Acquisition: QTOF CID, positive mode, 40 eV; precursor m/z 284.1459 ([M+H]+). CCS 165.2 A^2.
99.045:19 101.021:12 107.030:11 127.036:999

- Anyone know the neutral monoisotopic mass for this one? 283.1384
- Formula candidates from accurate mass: C15H19F2NO2 (+0.8 ppm), C9H21N3O7 (+2.4 ppm), C10H20ClF2N5 (+3.9 ppm); 18 CHNOPSFCl formulas within 10 ppm
- Give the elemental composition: C15H19F2NO2
- Assigned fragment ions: 127.036 C7H5F2+
- Which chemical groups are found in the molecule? amide; benzene ring; aryl fluoride
- Structure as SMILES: CCCC(NC(=O)C1CCOC1)c1ccc(F)cc1F
